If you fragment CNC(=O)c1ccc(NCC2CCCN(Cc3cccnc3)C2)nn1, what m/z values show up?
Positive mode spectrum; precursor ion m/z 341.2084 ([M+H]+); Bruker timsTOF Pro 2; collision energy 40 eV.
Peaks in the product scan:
Low (below 5%): 138.067, 217.109
Mid (5-30%): 147.057, 148.087, 153.078, 165.078, 179.094, 189.104, 190.111, 191.094, 231.125, 233.141
High (above 30% of base peak): 92.050, 94.066, 96.081, 135.093, 187.124, 189.140, 248.151, 341.210
CCS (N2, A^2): 177.8
